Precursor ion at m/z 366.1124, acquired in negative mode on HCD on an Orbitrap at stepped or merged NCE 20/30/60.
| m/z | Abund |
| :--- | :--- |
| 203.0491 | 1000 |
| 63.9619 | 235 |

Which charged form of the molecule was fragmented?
[M-H]-
Composition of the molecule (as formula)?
C16H21N3O5S
Precursor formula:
C16H20N3O5S-
Exercise: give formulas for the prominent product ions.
203.0491 C7H11N2O3S-, 63.9619 O2S-
Total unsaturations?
8
Structure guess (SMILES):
COc1ccc(CNC(=O)N2CC3(C2)C(C(N)=O)CCS3(=O)=O)cc1
